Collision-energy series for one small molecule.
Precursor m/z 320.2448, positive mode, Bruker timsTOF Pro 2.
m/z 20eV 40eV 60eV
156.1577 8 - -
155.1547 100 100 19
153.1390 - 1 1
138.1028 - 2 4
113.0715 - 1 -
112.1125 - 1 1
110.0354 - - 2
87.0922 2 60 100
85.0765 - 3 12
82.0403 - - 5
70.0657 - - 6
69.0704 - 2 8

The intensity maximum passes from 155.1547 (C9H19N2+) at low energy to 87.0922 (C4H11N2+) at high energy.
What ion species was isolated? [M+H]+
Which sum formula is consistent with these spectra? C17H29N5O
Enter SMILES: C1CN(C(=O)Nc2cnn(CC(C)C)c2)CCN1C1CCCC1
Name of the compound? 4-cyclopentyl-N-[1-(2-methylpropyl)-1H-pyrazol-4-yl]piperazine-1-carboxamide
